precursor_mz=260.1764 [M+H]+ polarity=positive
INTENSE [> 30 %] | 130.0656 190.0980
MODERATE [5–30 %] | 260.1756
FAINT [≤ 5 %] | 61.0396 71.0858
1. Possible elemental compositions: C12H22FN3O2 (-1.9 ppm), C15H21N3O (+2.6 ppm), C14H26ClNO (-4.5 ppm), C8H18FN9 (+8.5 ppm); 6 CHNOPSFCl formulas within 10 ppm
2. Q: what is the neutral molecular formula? C15H21N3O
3. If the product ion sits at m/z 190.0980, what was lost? C5H10
4. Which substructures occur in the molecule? nitrile; urea; benzene ring
5. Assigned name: 1-[1-(3-cyanophenyl)ethyl]-3-(2-methylbutan-2-yl)urea
6. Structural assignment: CCC(C)(C)NC(=O)NC(C)c1cccc(C#N)c1
7. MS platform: Bruker timsTOF Pro 2
8. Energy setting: 20 eV
9. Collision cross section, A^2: 164.7
